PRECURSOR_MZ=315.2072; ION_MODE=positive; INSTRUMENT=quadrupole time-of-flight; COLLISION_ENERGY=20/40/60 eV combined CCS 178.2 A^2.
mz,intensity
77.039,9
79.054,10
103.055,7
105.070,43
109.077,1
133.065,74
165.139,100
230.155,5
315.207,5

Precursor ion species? [M+H]+. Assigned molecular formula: C19H26N2O2. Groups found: amide; lactam; benzene ring; piperidine. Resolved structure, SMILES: Cc1ccc(C(=O)N2CCCCC2CN2CCCC2=O)cc1C. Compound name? 1-{[1-(3,4-dimethylbenzoyl)piperidin-2-yl]methyl}pyrrolidin-2-one.
